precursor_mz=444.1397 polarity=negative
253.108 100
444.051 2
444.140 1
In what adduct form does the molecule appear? [M-H]-. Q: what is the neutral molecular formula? C20H18F3N7O2. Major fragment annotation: 253.108 C14H13N4O-. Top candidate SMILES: CNCc1cc(Oc2ccc3c(ccn3C(=O)Nc3cc(C(F)(F)F)n(C)n3)c2)ncn1. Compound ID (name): Acrizanib. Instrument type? Orbitrap ID-X. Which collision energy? 15% (normalized).
